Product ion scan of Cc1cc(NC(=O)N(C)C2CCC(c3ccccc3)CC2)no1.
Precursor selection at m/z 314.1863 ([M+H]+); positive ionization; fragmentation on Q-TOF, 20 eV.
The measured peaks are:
strong (>30%): 156.077 [C6H10N3O2+]
medium (5-30%): 99.055 [C4H7N2O+] 91.054 [C7H7+] 314.186 [C18H24N3O2+] 159.117 [C12H15+]
weak (<5%): 125.035 [C5H5N2O2+] 257.165 81.070 [C6H9+]
CCS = 182.5
